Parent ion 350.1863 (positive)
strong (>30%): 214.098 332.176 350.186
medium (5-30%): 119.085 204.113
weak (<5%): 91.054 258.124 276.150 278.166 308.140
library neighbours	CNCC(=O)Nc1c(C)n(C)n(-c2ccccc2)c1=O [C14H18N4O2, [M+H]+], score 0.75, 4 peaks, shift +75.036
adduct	[M+H]+
formula	C21H23N3O2
neutral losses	H2O (water) to 332.176
groups	amide; benzene ring; pyrazole
smiles	c1cccc(C(C)(C)C(=O)Nc2c(C)n(C)n(-c3ccccc3)c2=O)c1
instrument	Orbitrap ID-X
collision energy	NCE 20%
